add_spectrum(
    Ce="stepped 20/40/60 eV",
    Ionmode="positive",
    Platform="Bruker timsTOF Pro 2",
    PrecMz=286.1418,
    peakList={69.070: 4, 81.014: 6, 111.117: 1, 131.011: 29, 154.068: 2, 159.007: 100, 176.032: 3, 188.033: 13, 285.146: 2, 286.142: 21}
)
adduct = [M+H-H2O]+
formula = C15H20F3NO2
smiles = c1c(C(=O)NCC(CCO)CC(C)C)cc(F)c(F)c1F
